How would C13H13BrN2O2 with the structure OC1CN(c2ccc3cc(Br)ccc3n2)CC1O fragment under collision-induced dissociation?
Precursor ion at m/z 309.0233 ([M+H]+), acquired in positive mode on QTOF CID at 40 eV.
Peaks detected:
#Mass | Relative intensity [%]
273.0027 | 100
309.0240 | 47
234.9874 | 39
205.9606 | 32
264.9977 | 31
194.0844 | 29
246.9871 | 22
221.9823 | 19
